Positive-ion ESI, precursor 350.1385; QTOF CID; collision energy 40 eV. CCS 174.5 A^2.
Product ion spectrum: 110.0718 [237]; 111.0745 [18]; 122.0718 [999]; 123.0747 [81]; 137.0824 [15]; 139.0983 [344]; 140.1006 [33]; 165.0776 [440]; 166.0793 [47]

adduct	[M+H]+
neutral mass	349.1306
precursor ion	C16H21ClN5O2+
formula	C16H20ClN5O2
groups	urea, benzene ring, aryl chloride
smiles	CC(CNC(=O)NCc1nnc2n1CCC2)Oc1cccc(Cl)c1
